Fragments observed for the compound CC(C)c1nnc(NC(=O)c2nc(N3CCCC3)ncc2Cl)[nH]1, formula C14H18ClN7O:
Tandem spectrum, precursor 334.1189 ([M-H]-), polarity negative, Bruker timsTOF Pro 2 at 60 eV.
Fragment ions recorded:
135.031:100 [C5H3N4O-]
136.039:70
151.063:78 [C6H7N4O-]
152.059:2
Collision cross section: 200.0
